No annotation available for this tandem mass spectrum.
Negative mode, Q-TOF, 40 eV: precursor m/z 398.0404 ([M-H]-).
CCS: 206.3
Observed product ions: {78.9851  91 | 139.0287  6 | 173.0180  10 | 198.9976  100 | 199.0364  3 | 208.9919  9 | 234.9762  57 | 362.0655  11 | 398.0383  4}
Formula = C16H18ClN3O3S2
Smiles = CS(=O)(=O)CC1CCN(C(=O)Nc2ccc(-c3ccc(Cl)s3)nc2)C1
